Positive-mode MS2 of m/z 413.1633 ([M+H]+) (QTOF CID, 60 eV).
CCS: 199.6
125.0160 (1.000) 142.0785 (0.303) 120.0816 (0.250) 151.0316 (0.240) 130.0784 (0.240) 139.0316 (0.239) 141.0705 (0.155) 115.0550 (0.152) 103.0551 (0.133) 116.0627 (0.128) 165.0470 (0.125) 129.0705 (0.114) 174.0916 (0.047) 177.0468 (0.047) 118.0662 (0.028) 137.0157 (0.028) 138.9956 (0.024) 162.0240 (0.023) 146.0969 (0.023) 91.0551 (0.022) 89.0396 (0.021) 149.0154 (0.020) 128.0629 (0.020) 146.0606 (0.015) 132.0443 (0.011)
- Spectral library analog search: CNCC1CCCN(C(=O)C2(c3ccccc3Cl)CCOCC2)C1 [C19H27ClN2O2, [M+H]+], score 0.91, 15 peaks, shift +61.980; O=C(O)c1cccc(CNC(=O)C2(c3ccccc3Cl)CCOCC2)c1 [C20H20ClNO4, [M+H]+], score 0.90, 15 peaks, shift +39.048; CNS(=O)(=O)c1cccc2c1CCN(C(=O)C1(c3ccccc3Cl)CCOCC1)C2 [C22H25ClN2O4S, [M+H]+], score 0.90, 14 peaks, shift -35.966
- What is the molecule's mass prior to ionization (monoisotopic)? 412.1554
- Formula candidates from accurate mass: C23H25ClN2O3 (+1.6 ppm), C14H21FN10O2S (+1.6 ppm), C22H22F2N4S (+6.5 ppm), C17H23F2N6O2P (-6.8 ppm), C20H26ClF5O (-7.8 ppm); 159 CHNOPSFCl formulas within 10 ppm
- What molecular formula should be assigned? C23H25ClN2O3
- Identify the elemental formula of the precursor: C23H26ClN2O3+
- Formula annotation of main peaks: 151.0316 C9H8Cl+, 142.0785 C11H10+, 130.0784 C10H10+, 125.0160 C7H6Cl+, 120.0816 C8H10N+
- Predicted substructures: amide, lactam, benzene ring, aryl chloride
- Annotated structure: Cc1ccc(N2CCC(NC(=O)C3(c4ccccc4Cl)CCOCC3)C2=O)cc1
